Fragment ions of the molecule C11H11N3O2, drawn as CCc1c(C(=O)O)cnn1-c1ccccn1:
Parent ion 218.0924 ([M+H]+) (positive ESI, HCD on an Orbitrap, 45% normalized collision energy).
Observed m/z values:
{[78.034]=0.311 [96.044]=1.000 [117.057]=0.365 [118.065]=0.088 [119.060]=0.094 [146.071]=0.161 [174.103]=0.230 [218.093]=0.079}
